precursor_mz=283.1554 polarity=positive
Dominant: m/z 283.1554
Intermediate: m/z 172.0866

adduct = [M+H]+
neutral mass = 282.1481
formula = C16H18N4O
precursor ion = C16H19N4O+
smiles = O=C1NCCCCC1Nc1ccnc(-c2ccccc2)n1
instrument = Orbitrap ID-X
collision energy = NCE 20%
